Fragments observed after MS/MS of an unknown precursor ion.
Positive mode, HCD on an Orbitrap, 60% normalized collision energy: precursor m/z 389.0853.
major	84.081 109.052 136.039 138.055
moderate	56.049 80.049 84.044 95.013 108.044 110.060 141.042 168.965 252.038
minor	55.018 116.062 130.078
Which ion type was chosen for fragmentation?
[M+H]+
Candidate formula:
C19H21BrN2O2
Which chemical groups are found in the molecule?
amide, benzene ring, pyridine, piperidine, aryl bromide
Structure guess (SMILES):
Cn1cc(C(=O)N2CCCCC2Cc2ccccc2Br)ccc1=O
